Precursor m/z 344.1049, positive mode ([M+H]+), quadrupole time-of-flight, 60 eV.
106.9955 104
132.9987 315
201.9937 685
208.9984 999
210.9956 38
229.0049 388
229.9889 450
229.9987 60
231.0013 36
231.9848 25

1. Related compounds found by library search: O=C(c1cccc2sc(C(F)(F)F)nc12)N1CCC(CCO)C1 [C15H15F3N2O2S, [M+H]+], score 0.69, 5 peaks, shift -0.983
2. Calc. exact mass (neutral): 343.0966
3. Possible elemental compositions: C10H14FN9O2S (+0.3 ppm), C10H19F5NO4P (+1.3 ppm), C15H16F3N3OS (+2.9 ppm), C11H23Cl2N5OS (-7.0 ppm), C15H22NO4PS (-9.0 ppm); 81 CHNOPSFCl formulas within 10 ppm
4. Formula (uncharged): C15H16F3N3OS
5. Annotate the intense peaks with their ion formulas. 229.9889 C9H3F3NOS+, 229.0049 C9H4F3N2S+, 208.9984 C9H3F2N2S+, 201.9937 C8H3F3NS+
6. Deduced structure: CC1(C)CN(C(=O)c2cccc3sc(C(F)(F)F)nc23)CCN1
7. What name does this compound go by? 4-(3,3-dimethylpiperazine-1-carbonyl)-2-(trifluoromethyl)-1,3-benzothiazole
